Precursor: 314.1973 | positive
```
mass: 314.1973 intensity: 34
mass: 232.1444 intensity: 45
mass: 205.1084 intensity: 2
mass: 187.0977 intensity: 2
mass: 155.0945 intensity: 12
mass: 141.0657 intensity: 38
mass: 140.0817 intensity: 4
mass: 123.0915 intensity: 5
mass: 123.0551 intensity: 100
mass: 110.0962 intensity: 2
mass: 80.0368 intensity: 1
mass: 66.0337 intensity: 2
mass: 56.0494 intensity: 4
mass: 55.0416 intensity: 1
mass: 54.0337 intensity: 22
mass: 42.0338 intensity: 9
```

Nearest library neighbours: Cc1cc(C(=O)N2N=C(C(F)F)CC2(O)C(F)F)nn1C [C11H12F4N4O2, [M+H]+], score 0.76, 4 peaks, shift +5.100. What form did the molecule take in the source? [M+H]+. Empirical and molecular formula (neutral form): C17H23N5O. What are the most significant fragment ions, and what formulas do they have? 232.1444 C13H18N3O+, 123.0915 C7H11N2+, 123.0551 C6H7N2O+. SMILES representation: Cc1cnn(C2CC3CCC(C2)N3C(=O)c2cc(C)n(C)n2)c1. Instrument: Orbitrap ID-X, MSn scans merged into one pseudo-MS2. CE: merged NCE 20/30/40/60.
